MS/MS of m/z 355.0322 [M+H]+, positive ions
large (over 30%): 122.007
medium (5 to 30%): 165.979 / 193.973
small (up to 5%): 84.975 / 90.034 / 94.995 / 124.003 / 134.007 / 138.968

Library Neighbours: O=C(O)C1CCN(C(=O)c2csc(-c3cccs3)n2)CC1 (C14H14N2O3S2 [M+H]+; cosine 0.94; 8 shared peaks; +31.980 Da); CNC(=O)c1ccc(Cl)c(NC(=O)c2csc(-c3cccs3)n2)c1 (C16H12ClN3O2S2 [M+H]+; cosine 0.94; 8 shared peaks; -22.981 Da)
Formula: C16H10N4O2S2
Fragments: 193.973 C8H4NOS2+, 165.979 C7H4NS2+
Smiles: c1ccc(-c2nc(C(=O)Nc3cccc(-c4nnco4)c3)cs2)s1
Instrument: Bruker timsTOF Pro 2
Collision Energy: 60 eV
Ccs: 186.6
